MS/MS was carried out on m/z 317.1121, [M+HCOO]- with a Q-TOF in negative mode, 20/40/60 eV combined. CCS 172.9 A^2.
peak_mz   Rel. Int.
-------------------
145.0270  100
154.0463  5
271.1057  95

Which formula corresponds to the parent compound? C13H15F3N2O. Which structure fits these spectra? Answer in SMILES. O=C(NCc1ccc(C(F)(F)F)cc1)NCC1CC1.
